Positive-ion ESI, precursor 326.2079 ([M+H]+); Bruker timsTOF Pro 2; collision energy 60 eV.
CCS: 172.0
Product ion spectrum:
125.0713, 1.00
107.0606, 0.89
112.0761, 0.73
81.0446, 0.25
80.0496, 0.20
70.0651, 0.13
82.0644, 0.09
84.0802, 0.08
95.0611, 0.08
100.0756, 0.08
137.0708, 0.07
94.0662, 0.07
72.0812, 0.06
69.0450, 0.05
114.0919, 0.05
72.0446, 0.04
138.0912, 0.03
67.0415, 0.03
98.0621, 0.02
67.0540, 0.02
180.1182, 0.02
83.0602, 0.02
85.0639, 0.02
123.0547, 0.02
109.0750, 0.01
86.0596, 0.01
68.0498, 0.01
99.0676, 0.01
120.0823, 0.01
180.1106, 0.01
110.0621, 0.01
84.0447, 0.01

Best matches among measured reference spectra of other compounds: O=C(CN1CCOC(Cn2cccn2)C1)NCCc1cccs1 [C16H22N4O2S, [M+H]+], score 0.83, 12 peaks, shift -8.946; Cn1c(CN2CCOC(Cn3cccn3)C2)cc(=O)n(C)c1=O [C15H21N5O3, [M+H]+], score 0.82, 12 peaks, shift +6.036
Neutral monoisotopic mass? 325.2002
What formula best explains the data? C16H27N3O4
Candidate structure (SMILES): OC(COCC1CCCO1)CN1CCOC(Cn2cccn2)C1
Known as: 1-[(oxolan-2-yl)methoxy]-3-{2-[(1H-pyrazol-1-yl)methyl]morpholin-4-yl}propan-2-ol
